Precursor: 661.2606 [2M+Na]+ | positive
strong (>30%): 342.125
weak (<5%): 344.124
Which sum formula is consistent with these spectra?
C16H21N3O2S
Note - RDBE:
8
Instrument:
Bruker timsTOF Pro 2
Which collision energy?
20 eV
CCS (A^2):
254.7
